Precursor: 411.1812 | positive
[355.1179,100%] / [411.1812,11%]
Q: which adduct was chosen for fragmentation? [M+H]+
Formula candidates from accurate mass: C17H32ClFN4S2 (-0.4 ppm), C17H32ClN2O5P (+0.5 ppm), C24H26O6 (+2.4 ppm), C11H29Cl2FN8O3 (+3.8 ppm); 65 CHNOPSFCl formulas within 5 ppm
What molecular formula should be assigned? C24H26O6
Which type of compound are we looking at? 1-benzopyrans
NPClassifier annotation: Shikimates and Phenylpropanoids / Xanthones / Plant xanthones
Connectivity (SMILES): COc1c(O)cc2c(=O)c3c(O)cc(O)c(CC=C(C)C)c3oc2c1CC=C(C)C
What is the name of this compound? Cratoxyarborenone E
Which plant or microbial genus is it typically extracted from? Cratoxylum
Instrument: Orbitrap ID-X
Energy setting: NCE 20
